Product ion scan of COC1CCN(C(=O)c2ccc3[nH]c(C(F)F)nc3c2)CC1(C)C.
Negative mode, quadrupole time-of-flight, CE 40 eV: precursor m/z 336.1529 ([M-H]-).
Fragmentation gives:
strong (>30%): 336.153 [C17H20F2N3O2-] 316.147 [C17H19FN3O2-]
medium (5-30%): 296.141 [C17H18N3O2-] 127.030 [C8H3N2-]
weak (<5%): 304.126 [C16H16F2N3O-]
CCS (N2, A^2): 184.0
